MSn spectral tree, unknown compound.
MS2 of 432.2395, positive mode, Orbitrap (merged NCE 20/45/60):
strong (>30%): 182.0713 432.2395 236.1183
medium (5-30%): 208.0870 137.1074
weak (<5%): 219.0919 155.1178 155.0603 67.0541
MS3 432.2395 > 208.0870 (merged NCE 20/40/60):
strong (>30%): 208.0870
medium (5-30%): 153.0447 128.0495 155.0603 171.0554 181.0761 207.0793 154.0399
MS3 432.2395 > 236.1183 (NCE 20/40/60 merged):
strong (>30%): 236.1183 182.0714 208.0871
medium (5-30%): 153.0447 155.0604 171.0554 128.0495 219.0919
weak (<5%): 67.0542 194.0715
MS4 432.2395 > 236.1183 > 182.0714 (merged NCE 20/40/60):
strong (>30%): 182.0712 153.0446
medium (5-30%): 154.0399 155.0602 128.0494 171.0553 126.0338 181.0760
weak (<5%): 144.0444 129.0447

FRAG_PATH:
C25H30N5O2+ -(C12H20N2O2)-> C13H10N3+
C25H30N5O2+ -(C10H16N2O2)-> C15H14N3+ -(C4H6)-> C11H8N3+
Question: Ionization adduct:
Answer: [M+H]+
Question: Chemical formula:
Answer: C25H29N5O2
Question: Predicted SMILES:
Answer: c1ccc2cc(C#N)c(N3CCC(OCC#CCN4CCN(C(C)=O)CC4)CC3)nc2c1
Question: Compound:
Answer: 2-(4-{[4-(4-acetylpiperazin-1-yl)but-2-yn-1-yl]oxy}piperidin-1-yl)quinoline-3-carbonitrile
